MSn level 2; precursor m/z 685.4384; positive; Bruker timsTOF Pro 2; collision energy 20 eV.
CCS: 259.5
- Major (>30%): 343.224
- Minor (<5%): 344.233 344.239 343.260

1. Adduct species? [2M+H]+
2. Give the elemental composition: C18H26N6O
3. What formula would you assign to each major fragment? 343.224 C18H27N6O+
